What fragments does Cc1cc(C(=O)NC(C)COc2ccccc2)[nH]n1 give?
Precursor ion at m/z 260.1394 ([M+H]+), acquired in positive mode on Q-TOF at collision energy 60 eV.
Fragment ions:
77.0394 = 12
107.0500 = 4
108.0564 = 26
109.0404 = 100
CCS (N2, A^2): 161.6
